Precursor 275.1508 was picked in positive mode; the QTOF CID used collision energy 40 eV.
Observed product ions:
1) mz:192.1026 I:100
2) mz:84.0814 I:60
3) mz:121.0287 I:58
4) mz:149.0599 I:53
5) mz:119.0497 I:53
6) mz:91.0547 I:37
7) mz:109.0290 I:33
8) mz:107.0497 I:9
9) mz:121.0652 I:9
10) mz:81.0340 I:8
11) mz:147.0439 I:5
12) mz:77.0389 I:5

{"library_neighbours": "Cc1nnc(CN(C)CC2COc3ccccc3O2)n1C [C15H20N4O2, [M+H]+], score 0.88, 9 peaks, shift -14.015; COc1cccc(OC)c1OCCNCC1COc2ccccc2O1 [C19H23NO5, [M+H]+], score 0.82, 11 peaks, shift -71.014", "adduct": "[M+H]+", "formula": "C14H18N4O2", "precursor_ion": "C14H19N4O2+", "groups": "tertiary amine; benzene ring", "smiles": "c1(CN(C)CC2COc3ccccc3O2)ncnn1C"}
